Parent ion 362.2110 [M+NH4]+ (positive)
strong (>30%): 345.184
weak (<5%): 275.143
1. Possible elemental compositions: C16H28N2O4S (+0.6 ppm), C19H25ClN4 (+1.2 ppm), C19H27F3S (-4.0 ppm); 25 CHNOPSFCl formulas within 5 ppm
2. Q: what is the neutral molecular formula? C16H28N2O4S
3. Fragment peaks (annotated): 345.184 C16H29N2O4S+
4. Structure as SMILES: CC(C)C(=O)N1CCCN(C(=O)C2(S(C)(=O)=O)CCCC2)CC1
5. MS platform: Orbitrap ID-X
6. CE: 15% (normalized)
